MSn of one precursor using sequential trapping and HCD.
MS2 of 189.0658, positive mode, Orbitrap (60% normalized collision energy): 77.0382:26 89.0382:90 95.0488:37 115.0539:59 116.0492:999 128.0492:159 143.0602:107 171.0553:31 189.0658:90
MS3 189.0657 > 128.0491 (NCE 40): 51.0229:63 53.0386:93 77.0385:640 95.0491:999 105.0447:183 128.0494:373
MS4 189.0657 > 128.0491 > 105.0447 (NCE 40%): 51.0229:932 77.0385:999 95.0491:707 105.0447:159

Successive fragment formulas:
C10H9N2O2+ -(CH3NO2)-> C9H6N+
Adduct: [M+H]+
Formula: C10H8N2O2
Smiles: O=C(O)c1cnc(-c2ccccc2)[nH]1
